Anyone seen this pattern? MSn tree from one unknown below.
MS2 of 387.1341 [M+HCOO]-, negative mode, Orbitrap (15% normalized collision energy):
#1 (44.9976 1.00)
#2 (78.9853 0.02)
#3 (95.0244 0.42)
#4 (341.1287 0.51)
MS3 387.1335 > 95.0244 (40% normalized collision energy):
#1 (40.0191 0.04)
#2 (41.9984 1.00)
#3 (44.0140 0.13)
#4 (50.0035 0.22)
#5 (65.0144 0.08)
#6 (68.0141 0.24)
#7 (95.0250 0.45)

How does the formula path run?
C15H23N4O6S- -(C11H20N2O5S)-> C4H3N2O-
Elemental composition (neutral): C14H22N4O4S
Structure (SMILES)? CN(CC(=O)NC1CCC(Oc2ncccn2)CC1)S(C)(=O)=O
